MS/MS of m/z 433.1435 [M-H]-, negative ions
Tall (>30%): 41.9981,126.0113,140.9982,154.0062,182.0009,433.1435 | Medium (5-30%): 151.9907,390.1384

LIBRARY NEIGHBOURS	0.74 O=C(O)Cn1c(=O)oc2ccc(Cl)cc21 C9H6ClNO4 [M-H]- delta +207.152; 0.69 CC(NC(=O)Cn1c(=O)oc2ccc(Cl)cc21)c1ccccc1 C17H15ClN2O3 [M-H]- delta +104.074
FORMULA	C21H24ClFN4O3
CLASS	Benzenoids > Benzene and substituted derivatives > N-phenylureas
SMILES	N(C(N)=O)c1cc(Cl)ccc1OCC(=O)N1CCN(Cc2ccc(F)cc2)CC1C
INSTRUMENT	Orbitrap ID-X, MSn scans merged into one pseudo-MS2
COLLISION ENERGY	NCE 15/20/40/60 merged
